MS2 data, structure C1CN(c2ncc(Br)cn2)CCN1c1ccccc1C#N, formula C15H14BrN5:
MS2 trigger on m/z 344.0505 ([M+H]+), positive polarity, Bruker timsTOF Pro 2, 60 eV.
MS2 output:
# mass,Relative,ion
77.0393,63,C6H5+
91.0551,33,
94.0529,21,
101.0393,24,C8H5+
104.0495,30,C7H6N+
117.0579,27,C8H7N+
118.0652,42,C8H8N+
128.0503,73,C9H6N+
145.0762,100,C9H9N2+
154.0657,38,C11H8N+
156.9399,82,C4H2BrN2+
157.9605,50,
172.9714,53,
173.9667,45,C4H5BrN3+
199.9825,75,C6H7BrN3+
Ion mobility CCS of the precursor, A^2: 167.1
